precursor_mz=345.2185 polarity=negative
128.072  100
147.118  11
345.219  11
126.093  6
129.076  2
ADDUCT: [M-H]-
FORMULA: C20H30N2O3
SMILES: C(C)(C)(C)c1ccc(CN(C)CC(=O)N2CCC(C(=O)O)CC2)cc1
NAME: 1-(2-{[(4-tert-butylphenyl)methyl](methyl)amino}acetyl)piperidine-4-carboxylic acid
INSTRUMENT: Bruker timsTOF Pro 2
COLLISION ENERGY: 40 eV
CCS: 188.3
